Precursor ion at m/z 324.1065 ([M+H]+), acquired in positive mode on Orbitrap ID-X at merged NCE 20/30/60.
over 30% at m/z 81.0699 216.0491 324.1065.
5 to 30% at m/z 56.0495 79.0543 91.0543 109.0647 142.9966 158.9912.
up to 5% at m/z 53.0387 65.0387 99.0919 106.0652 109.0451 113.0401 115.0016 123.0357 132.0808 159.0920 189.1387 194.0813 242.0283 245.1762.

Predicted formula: C16H18FNO3S
Structural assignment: O=C(C1CC=CCC1)N1CC(S(=O)(=O)c2ccc(F)cc2)C1
